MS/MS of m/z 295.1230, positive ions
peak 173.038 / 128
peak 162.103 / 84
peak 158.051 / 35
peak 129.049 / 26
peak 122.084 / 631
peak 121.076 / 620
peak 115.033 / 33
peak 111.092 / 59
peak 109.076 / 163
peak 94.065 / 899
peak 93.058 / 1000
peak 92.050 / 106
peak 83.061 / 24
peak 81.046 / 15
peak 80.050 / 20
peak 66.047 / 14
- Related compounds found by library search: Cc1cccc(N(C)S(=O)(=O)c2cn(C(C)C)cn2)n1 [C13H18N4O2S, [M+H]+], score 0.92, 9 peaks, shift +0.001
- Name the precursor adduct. [M+H]+
- Formula: C13H18N4O2S
- Compound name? 1-ethyl-N,2-dimethyl-N-(6-methylpyridin-2-yl)-1H-imidazole-4-sulfonamide
- Connectivity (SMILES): CCn1cc(S(=O)(=O)N(C)c2cccc(C)n2)nc1C
- Instrument: Bruker timsTOF Pro 2
- CE: 40 eV
- Collision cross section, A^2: 163.1
